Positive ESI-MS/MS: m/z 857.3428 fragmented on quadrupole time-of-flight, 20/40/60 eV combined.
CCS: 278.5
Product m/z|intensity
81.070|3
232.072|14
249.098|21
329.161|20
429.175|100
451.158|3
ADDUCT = [2M+H]+
NEUTRAL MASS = 428.1671
FORMULA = C19H23F3N4O4
FRAGMENTS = 429.175 C19H24F3N4O4+; 329.161 C17H21N4O3+; 249.098 C11H13N4O3+; 232.072 C11H10N3O3+; 81.070 C6H9+
GROUPS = amide; pyridine; pyrimidine; trifluoromethyl
SMILES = CCCn1c(=O)[nH]c(=O)c2cc(C(=O)NC3CCCC(OCC(F)(F)F)C3)cnc21
